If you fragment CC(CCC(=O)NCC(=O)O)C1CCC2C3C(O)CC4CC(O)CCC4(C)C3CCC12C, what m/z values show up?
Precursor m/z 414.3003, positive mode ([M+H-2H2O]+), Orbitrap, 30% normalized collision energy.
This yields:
#1 70.0649;23
#2 76.0391;22
#3 119.0854;100
#4 135.0800;10
#5 158.0811;17
#6 161.1326;11
#7 175.1483;10
#8 201.1640;20
#9 215.1799;18
#10 321.2588;11
